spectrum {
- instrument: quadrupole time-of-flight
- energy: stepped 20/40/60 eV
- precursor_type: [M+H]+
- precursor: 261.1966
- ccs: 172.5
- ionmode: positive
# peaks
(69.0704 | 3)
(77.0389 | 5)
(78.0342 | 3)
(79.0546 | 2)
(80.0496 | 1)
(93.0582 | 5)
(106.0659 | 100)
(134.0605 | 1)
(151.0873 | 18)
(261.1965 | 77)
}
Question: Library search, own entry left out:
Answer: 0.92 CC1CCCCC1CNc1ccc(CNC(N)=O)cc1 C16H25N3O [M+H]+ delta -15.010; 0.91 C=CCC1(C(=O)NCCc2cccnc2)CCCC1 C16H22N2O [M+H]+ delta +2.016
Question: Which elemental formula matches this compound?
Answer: C16H24N2O
Question: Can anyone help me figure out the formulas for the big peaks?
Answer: 151.0873 C8H11N2O+, 106.0659 C7H8N+, 93.0582 C6H7N+, 77.0389 C6H5+, 69.0704 C5H9+
Question: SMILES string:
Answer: c1cc(CCC(=O)NC2(C)CCCCCC2)ccn1
